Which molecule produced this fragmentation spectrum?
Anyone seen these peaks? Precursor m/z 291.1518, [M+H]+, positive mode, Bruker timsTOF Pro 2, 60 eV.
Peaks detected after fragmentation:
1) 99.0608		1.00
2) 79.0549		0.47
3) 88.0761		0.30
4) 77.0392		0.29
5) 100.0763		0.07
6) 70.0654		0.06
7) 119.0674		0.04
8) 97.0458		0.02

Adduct [M+H]+ -> M = 291.1518 - 1.0073 = 290.1445 Da
Q: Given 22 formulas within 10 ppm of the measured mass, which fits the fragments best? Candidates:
C13H20F2N2O3 +1.1 ppm, 100%
C9H19FN8S +2.7 ppm, 98%
C11H17F3N6 -7.4 ppm, 100%
The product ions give C13H20F2N2O3 and C11H17F3N6 the same support; formula: C13H20F2N2O3 (+1.1 ppm, RDBE 4).
Peak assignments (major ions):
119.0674 C6H9F2+, loss of C7H12N2O3
100.0763 C5H10NO+, loss of C8H11F2NO2; methylene-morpholinium
99.0608 C6H8F+, loss of C7H13FN2O3
88.0761 C4H10NO+, loss of C9H11F2NO2
70.0654 C4H8N+, loss of C9H13F2NO3
Solution: 4,4-difluoro-N-[2-(morpholin-4-yl)-2-oxoethyl]cyclohexane-1-carboxamide (C13H20F2N2O3), SMILES O=C(NCC(=O)N1CCOCC1)C1CCC(F)(F)CC1.
